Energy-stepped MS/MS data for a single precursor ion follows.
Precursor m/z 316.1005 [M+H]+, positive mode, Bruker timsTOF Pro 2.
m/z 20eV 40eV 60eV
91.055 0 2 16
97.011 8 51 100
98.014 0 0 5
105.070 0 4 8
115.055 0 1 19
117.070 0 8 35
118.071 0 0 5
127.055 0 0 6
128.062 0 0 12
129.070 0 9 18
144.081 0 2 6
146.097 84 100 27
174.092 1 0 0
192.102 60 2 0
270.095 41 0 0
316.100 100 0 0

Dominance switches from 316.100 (C17H18NO3S+) to 97.011 (C5H5S+) across the collision energy range.
{"fragments": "270.095 C16H16NOS+, 192.102 C11H14NO2+, 146.097 C10H12N+, 129.070 C10H9+, 128.062 C10H8+, 117.070 C9H9+, 115.055 C9H7+, 97.011 C5H5S+", "formula": "C17H17NO3S", "smiles": "O=C(Cc1ccsc1)N1CCC(C(=O)O)(c2ccccc2)C1"}
